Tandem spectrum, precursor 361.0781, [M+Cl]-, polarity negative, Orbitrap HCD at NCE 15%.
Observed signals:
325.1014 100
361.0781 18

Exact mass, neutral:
326.1089
Which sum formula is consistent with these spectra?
C18H18N2O2S
Resolved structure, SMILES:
N#Cc1cccc(C(=O)NC(c2cccs2)C2CCOCC2)c1
State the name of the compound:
3-cyano-N-[(oxan-4-yl)(thiophen-2-yl)methyl]benzamide
